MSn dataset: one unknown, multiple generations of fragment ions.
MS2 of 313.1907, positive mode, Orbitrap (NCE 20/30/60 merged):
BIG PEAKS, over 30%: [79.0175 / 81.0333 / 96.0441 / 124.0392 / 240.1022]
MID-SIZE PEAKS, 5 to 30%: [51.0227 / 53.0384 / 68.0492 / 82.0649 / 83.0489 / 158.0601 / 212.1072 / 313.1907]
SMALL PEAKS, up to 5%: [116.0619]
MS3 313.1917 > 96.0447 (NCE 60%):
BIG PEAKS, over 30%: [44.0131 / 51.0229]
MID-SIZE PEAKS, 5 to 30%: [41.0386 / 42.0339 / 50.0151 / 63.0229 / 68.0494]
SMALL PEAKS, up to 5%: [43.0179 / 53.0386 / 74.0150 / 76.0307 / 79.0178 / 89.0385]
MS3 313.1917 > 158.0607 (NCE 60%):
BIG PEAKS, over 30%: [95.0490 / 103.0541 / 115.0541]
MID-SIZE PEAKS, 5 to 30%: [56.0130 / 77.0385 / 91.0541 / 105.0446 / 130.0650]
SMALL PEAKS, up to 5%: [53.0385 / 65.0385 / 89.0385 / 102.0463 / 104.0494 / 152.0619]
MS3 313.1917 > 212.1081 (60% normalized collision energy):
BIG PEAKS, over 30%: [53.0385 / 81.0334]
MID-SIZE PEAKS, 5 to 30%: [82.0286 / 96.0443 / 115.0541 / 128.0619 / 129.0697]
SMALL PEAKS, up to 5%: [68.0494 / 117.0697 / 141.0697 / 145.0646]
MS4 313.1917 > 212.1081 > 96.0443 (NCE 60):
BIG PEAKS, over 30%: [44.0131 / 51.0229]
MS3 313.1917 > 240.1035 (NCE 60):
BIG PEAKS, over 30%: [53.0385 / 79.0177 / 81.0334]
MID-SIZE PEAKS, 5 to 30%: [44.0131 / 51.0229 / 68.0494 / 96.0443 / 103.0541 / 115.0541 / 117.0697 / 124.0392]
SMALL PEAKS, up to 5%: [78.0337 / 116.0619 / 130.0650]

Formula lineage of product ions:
C19H25N2O2+ -(C14H19NO)-> C5H6NO+
C19H25N2O2+ -(C9H17NO)-> C10H8NO+
C19H25N2O2+ -(C5H11NO)-> C14H14NO+ -(C9H8)-> C5H6NO+
C19H25N2O2+ -(C4H11N)-> C15H14NO2+
ADDUCT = [M+H]+
FORMULA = C19H24N2O2
SMILES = CCN(CC)Cc1ccc(C(=O)NC2Cc3ccccc3C2)o1
